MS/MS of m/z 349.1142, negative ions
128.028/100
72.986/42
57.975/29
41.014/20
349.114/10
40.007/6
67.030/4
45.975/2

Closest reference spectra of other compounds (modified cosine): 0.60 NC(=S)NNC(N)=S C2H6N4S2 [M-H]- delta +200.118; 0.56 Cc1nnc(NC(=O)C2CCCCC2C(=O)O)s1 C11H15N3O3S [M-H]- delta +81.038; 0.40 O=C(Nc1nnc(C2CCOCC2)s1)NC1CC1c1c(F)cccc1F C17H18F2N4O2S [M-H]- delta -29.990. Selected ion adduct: [M-H]-. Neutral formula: C16H19FN4O2S. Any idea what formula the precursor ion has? C16H18FN4O2S-. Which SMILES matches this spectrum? CCc1nnc(NC(=O)NC2(c3ccc(F)cc3)CCOCC2)s1. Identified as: 3-(5-ethyl-1,3,4-thiadiazol-2-yl)-1-[4-(4-fluorophenyl)oxan-4-yl]urea. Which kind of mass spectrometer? Orbitrap ID-X, MSn scans merged into one pseudo-MS2. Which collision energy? NCE 20/30/40/60 merged.
